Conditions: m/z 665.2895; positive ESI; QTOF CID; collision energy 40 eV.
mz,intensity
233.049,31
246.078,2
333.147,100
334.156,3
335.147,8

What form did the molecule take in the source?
[2M+H]+
Empirical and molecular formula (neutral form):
C17H21ClN4O
What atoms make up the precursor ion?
C34H43Cl2N8O2+
Identify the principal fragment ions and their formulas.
333.147 C17H22ClN4O+, 233.049 C12H10ClN2O+
Known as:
1-{1-[4-(4-chloro-3,5-dimethyl-1H-pyrazol-1-yl)benzoyl]pyrrolidin-3-yl}methanamine
Elucidated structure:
Cc1nn(-c2ccc(C(=O)N3CCC(CN)C3)cc2)c(C)c1Cl
